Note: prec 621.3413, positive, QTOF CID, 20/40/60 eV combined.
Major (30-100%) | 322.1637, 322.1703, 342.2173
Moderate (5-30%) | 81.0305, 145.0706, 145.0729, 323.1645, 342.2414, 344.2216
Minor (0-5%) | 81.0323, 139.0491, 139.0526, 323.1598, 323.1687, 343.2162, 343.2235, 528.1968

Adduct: [2M+Na]+
Formula: C16H21N5O
Fragments: 322.1637 C16H21N5NaO+; 145.0729 C7H10N2Na+
Rdbe: 9
Smiles: Cc1cccc(CNC(=O)Nc2cnc(C(C)(C)C)nc2)n1
